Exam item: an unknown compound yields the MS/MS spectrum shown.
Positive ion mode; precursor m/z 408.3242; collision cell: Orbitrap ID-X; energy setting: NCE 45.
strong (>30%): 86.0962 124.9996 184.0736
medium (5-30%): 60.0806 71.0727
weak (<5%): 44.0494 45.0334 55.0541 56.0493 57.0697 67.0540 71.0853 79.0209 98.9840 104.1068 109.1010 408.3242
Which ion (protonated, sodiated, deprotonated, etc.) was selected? [M]+. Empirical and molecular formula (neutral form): C21H47NO4P+. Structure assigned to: Miltefosine. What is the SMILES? CCCCCCCCCCCCCCCCOP(=O)(O)OCC[N+](C)(C)C. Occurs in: Xenorhabdus nematophila, Carica papaya.
